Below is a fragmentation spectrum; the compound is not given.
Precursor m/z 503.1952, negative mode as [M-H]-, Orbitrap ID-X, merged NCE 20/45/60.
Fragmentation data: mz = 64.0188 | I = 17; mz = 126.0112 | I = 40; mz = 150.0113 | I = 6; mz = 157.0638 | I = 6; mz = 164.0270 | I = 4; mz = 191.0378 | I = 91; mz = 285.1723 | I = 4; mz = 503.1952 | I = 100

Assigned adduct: [M-H]-. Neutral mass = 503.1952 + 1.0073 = 504.2025 Da.
162 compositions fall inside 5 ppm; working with C27H29ClN6O2 (-3.1 ppm; RDBE 16).
Explained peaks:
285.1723 C16H21N4O-, loss of C11H7ClN2O
191.0378 C10H8ClN2-, loss of C17H20N4O2
157.0638 C9H7N3-, loss of C18H21ClN3O2
64.0188 C4H2N-, loss of C23H26ClN5O2
Conclusion: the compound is Cc1c(C(=O)Nc2ccc(N3CCC(N4CCOCC4)CC3)c(C#N)c2)cnn1-c1ccc(Cl)cc1, formula C27H29ClN6O2.
